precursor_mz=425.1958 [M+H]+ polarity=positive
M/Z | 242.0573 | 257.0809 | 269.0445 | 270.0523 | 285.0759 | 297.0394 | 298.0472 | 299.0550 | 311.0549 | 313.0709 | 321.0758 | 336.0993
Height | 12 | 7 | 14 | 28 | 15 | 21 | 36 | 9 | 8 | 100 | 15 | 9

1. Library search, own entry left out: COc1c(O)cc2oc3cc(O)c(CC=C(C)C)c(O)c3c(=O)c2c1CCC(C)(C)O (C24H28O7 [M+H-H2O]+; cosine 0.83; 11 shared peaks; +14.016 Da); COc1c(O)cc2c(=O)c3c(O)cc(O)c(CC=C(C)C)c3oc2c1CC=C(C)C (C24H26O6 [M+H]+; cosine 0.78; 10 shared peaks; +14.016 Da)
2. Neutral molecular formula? C25H28O6
3. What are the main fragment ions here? 313.0709 C17H13O6+, 298.0472 C16H10O6+, 270.0523 C15H10O5+
4. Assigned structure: COc1cc2oc3cc(O)c(CC=C(C)C)c(O)c3c(=O)c2c(CC=C(C)C)c1OC
5. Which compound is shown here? Cowaxanthone B
6. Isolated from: Garcinia cowa
7. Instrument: Orbitrap ID-X
8. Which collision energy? NCE 60
